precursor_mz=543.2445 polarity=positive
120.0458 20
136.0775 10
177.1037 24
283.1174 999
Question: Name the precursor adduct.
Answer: [2M+Na]+
Question: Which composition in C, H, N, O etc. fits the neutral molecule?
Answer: C13H16N4O2
Question: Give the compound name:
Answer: 6-methyl-N-[2-(5-methyl-1,2,4-oxadiazol-3-yl)propan-2-yl]pyridine-2-carboxamide
Question: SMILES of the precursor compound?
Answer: Cc1cccc(C(=O)NC(C)(C)c2noc(C)n2)n1
Question: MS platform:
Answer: Bruker timsTOF Pro 2
Question: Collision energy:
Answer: 20/40/60 eV combined
Question: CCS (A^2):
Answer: 234.8
